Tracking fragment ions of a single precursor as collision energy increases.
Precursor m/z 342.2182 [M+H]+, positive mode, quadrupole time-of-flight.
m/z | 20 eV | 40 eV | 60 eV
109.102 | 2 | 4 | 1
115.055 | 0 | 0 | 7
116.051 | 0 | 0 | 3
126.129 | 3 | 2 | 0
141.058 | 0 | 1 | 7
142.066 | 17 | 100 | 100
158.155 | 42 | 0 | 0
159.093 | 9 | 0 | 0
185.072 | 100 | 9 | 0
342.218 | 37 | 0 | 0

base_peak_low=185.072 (C11H9N2O+); base_peak_high=142.066 (C10H8N+)
FRAGMENTS	185.072 C11H9N2O+; 158.155 C9H20NO+; 142.066 C10H8N+
FORMULA	C20H27N3O2
SMILES	COCCC1(CNC(=O)NCc2cccc3cccnc23)CCCC1
